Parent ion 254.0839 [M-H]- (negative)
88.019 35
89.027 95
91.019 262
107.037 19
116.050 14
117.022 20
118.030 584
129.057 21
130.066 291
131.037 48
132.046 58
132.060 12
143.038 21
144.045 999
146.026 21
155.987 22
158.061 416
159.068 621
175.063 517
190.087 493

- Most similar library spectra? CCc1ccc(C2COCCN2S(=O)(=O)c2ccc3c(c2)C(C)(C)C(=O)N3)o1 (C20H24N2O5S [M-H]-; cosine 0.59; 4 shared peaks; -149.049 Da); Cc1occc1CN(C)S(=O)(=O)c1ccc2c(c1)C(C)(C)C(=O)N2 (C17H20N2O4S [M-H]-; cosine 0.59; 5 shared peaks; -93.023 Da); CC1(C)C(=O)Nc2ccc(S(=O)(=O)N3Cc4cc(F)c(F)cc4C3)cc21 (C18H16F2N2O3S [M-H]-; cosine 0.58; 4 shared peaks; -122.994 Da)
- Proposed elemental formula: C12H14FNO4
- Exercise: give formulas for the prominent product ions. 190.087 C11H12NO2-, 175.063 C10H9NO2-, 158.061 C10H8NO-, 118.030 C7H4NO-, 91.019 C6H3O-, 89.027 C6H3N-, 88.019 C6H2N-
- What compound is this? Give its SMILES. CCC(OC)C(=O)Nc1ccc(C(=O)O)cc1F
- Any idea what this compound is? 3-fluoro-4-(2-methoxybutanamido)benzoic acid
- Instrument: Bruker timsTOF Pro 2
- Collision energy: 40 eV
